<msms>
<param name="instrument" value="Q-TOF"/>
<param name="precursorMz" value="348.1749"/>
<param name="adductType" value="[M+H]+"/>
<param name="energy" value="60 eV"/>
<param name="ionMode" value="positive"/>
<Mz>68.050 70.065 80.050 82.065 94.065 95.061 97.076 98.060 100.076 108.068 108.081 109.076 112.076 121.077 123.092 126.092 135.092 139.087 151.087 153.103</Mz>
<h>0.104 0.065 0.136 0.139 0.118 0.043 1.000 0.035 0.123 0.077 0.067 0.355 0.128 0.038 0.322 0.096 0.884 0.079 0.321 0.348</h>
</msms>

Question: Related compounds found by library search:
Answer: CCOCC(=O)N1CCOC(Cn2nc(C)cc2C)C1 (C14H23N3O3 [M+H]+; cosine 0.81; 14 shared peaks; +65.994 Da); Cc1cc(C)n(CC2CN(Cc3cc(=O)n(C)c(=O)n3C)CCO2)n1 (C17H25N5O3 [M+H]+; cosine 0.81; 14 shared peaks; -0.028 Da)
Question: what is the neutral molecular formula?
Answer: C18H25N3O2S
Question: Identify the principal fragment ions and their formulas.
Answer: 153.103 C8H13N2O+; 135.092 C8H11N2+; 123.092 C7H11N2+; 109.076 C6H9N2+; 97.076 C5H9N2+
Question: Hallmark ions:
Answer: 100.076 = methylene-morpholinium
Question: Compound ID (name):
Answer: 4-[2-(benzenesulfinyl)ethyl]-2-[(3,5-dimethyl-1H-pyrazol-1-yl)methyl]morpholine
Question: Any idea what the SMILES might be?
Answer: Cc1cc(C)n(CC2CN(CCS(=O)c3ccccc3)CCO2)n1
